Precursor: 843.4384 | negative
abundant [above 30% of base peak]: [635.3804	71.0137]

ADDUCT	[M+HCOO]-
NEUTRAL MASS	798.4402
FORMULA	C41H66O15
FRAGMENTS	635.3804 C35H55O10-; 71.0137 C3H3O2-
CLASS	Prenol lipids / Terpene glycosides
SMILES	CC12CCC3(C(=O)OC4OC(CO)C(O)C(O)C4O)CCC(C)(CO)CC3C1=CCC1C3(C)CC(O)C(OC4OCC(O)C(O)C4O)C(C)(CO)C3CCC12C
INSTRUMENT	Orbitrap ID-X
COLLISION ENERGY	NCE 20/30/60 merged
